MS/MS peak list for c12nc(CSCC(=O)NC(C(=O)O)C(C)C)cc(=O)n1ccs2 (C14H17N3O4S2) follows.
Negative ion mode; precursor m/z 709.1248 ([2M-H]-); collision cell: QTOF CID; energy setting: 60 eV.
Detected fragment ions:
x:116.0712, intensity:1.00, ion:C5H10NO2- / x:144.0487, intensity:0.99, ion:C6H10NOS- / x:276.0811, intensity:0.77 / x:165.0128, intensity:0.69, ion:C7H5N2OS- / x:158.0822, intensity:0.43, ion:C7H12NO3- / x:205.0078, intensity:0.42 / x:179.0282, intensity:0.11 / x:177.0130, intensity:0.08 / x:72.9749, intensity:0.07, ion:C2HOS- / x:233.0755, intensity:0.07 / x:123.0023, intensity:0.05, ion:C5H3N2S- / x:354.0589, intensity:0.05, ion:C14H16N3O4S2- / x:189.0461, intensity:0.04 / x:188.0387, intensity:0.03, ion:C7H10NO3S- / x:248.0869, intensity:0.03 / x:99.0020, intensity:0.03 / x:150.0925, intensity:0.03 / x:242.0942, intensity:0.03 / x:176.0704, intensity:0.02
CCS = 242.7
